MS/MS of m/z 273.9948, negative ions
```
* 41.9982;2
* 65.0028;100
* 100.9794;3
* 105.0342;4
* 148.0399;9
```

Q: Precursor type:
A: [M-H]-
Q: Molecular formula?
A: C10H10ClNO4S
Q: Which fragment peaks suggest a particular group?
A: 41.9982 = cyanate
Q: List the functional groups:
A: carboxylic acid, amide, thioether, furan, aryl chloride
Q: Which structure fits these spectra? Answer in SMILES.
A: O=C(NC1(C(=O)O)CCSC1)c1ccc(Cl)o1
Q: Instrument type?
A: Orbitrap ID-X
Q: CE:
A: NCE 60
